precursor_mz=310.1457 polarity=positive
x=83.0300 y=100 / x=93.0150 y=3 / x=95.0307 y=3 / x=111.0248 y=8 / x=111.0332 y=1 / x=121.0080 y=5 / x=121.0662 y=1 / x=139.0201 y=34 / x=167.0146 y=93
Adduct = [M+H]+
Neutral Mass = 309.1376
Formula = C16H20FNO4
Fragments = 167.0146 C8H4FO3+, 139.0201 C7H4FO2+, 121.0080 C7H2FO+, 111.0248 C6H4FO+
Smiles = N1(C(=O)c2ccc(C(=O)O)cc2F)CCC(CO)(CCC)C1
Instrument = Bruker timsTOF Pro 2
Collision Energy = 60 eV
Ccs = 173.2
